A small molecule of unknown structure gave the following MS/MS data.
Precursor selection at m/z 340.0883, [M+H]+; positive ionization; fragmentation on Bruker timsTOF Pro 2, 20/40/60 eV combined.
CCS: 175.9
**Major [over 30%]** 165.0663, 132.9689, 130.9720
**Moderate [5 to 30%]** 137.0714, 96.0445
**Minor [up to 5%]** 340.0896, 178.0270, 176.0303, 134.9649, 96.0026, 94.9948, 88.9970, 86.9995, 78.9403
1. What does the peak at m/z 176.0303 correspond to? C7H11ClNS+
2. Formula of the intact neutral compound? C15H18ClN3O2S
3. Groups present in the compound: amide; thiophene; pyrimidine; aryl chloride
4. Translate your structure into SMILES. CCN(Cc1ccc(Cl)s1)C(=O)Cc1c(C)nc(C)[nH]c1=O
